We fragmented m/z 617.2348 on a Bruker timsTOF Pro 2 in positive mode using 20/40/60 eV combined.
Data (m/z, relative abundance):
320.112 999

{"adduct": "[2M+Na]+", "formula": "C15H15N5O2", "precursor_ion": "C30H30N10NaO4+", "fragments": "320.112 C15H15N5NaO2+"}
